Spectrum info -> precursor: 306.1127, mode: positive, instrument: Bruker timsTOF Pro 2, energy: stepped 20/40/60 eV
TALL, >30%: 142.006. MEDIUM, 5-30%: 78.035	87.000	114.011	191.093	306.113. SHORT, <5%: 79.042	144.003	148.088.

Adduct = [M+H]+
Formula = C14H16ClN5O
Smiles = c1ccnnc1N1CCN(C(=O)c2cc(Cl)cn2C)CC1
